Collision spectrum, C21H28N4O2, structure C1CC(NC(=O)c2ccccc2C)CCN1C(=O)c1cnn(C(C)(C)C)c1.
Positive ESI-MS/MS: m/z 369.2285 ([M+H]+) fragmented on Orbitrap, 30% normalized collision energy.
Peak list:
> 30 %: 95.0238 [C4H3N2O+] 119.0490 [C8H7O+] 151.0866 [C8H11N2O+] | 5–30 %: 84.0805 [C5H10N+] 200.0823 | ≤ 5 %: 313.1671 [C17H21N4O2+]
